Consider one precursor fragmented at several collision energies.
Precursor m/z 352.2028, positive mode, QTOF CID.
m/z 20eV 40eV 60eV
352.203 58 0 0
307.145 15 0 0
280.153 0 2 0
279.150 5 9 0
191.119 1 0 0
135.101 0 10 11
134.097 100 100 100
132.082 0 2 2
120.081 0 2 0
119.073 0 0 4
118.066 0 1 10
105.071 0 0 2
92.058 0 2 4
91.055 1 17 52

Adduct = [M+H]+
Formula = C21H25N3O2
Smiles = CN(C)C(C(=O)NC1CCN(Cc2ccccc2)C1=O)c1ccccc1
